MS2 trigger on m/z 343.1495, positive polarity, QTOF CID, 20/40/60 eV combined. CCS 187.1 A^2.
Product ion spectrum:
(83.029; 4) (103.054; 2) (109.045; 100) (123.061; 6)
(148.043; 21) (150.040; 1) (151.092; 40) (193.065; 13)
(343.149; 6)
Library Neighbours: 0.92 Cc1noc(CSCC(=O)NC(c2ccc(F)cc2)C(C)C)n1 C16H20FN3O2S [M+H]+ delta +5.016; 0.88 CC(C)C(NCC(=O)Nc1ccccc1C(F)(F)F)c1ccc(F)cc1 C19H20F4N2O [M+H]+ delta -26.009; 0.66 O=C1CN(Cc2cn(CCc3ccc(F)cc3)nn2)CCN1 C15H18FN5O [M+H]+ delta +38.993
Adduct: [M+H]+
Formula: C16H23FN2O3S
Precursor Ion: C16H24FN2O3S+
Smiles: CC(C)C(NC(=O)CN1CCS(=O)(=O)CC1)c1ccc(F)cc1
